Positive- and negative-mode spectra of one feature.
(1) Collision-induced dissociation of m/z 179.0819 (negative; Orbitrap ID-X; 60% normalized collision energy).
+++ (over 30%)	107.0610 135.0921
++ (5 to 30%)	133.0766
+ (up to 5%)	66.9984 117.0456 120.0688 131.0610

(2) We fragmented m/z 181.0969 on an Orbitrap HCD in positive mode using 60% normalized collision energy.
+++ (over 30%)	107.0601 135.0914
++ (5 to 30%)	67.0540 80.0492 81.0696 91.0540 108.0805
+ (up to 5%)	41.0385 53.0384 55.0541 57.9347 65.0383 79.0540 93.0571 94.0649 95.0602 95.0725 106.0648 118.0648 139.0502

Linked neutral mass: 180.0892 from 179.0819 as [M-H]-; 180.0896 from 181.0969 as [M+H]+
formula	C9H12N2O2
fragments	from the [M+H]+ precursor, 135.0914 C8H11N2+; 107.0601 C6H7N2+; 93.0571 C6H7N+
smiles	O=C(O)Cc1n[nH]c2c1CCCC2
